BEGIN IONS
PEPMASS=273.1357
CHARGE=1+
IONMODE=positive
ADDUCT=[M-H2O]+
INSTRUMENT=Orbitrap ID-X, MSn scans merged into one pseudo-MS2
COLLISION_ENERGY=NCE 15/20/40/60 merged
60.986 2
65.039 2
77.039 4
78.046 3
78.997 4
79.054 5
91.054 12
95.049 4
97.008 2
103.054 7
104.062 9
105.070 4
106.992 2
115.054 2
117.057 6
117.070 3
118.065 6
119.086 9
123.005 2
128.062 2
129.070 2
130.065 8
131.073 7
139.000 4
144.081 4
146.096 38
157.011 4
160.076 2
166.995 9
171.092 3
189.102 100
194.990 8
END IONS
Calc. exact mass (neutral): 291.1471
Formula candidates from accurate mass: C16H21NO4 (-0.8 ppm), C17H22FNS (+3.8 ppm), C9H18FN7O3 (+4.5 ppm), C13H22FNO5 (-4.8 ppm); 10 CHNOPSFCl formulas within 5 ppm
Candidate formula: C16H21NO4
